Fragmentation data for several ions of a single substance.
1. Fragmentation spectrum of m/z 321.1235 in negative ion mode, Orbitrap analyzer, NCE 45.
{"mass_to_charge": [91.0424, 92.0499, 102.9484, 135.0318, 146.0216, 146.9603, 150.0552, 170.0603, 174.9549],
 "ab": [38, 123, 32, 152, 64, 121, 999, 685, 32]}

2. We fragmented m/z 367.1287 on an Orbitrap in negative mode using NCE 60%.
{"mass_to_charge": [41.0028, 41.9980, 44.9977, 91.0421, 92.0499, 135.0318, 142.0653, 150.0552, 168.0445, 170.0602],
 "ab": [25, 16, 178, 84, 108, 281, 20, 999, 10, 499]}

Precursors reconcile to 322.1308 from 321.1235 as [M-H]-, 322.1305 from 367.1287 as [M+HCOO]-.
Q: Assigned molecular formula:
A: C19H18N2O3
Q: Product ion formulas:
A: from the [M+HCOO]- precursor, 170.0602 C11H8NO-; 150.0552 C8H8NO2-; 135.0318 C7H5NO2-; 92.0499 C6H6N-; 44.9977 CHO2-
Q: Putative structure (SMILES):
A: COC(=O)c1cccc(NC(=O)CCc2cccc3[nH]ccc23)c1
Q: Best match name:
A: METHYL 3-[3-(1H-INDOL-4-YL)PROPANAMIDO]BENZOATE
